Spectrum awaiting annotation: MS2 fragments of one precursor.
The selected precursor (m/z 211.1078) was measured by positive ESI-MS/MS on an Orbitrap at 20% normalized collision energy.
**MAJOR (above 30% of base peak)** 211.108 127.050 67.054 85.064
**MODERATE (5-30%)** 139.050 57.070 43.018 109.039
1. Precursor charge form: [M+H]+
2. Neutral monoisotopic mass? 210.1004
3. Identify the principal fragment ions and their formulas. 139.050 C6H7N2O2+; 127.050 C5H7N2O2+; 85.064 C5H9O+; 67.054 C5H7+; 57.070 C4H9+
4. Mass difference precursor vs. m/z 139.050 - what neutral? C4H8O
5. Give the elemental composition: C10H14N2O3
6. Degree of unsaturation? 5
7. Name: 5-methyl-1-(oxan-4-yl)-1H-pyrazole-4-carboxylic acid
8. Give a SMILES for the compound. Cc1c(C(=O)O)cnn1C1CCOCC1
